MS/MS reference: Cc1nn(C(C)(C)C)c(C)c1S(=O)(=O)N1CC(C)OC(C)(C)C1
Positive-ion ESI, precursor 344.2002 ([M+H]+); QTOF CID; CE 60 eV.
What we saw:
M/Z          RA [%]       ion
84.082       88           C5H10N+
95.061       40           C5H7N2+
96.069       100          C5H8N2+
97.077       34           C5H9N2+
111.056      35
112.113      25           C7H14N+
159.023      28
161.039      15
